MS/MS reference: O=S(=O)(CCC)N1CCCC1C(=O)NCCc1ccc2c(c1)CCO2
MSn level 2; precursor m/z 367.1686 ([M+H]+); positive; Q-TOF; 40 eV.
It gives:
High: 70.0655 [C4H8N+], 147.0814 [C10H11O+], 176.0751 [C7H14NO2S+]
Mid: 91.0545 [C7H7+], 112.1133, 119.0865 [C9H11+]
Low: 107.0501 [C7H7O+], 117.0713 [C9H9+], 132.0563, 134.0285 [C4H8NO2S+], 178.0702
Ion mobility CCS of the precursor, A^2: 184.7
